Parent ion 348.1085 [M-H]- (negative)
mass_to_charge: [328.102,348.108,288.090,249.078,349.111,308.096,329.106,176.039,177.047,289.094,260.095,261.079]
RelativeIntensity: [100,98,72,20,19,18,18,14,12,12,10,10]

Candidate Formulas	C16H14F3N5O (+2.1 ppm), C9H22F2N5O3PS (+2.5 ppm), C11H21ClN7O2P (-7.2 ppm); 77 CHNOPSFCl formulas within 10 ppm
Formula	C16H14F3N5O
Neutral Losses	FH (hydrogen fluoride) to 328.102
Rdbe	11
Smiles	c1ccn2cc(CNc3ccccc3C(=O)NCC(F)(F)F)nc2n1
Instrument	Bruker timsTOF Pro 2
Collision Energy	20 eV
Ccs	176.9
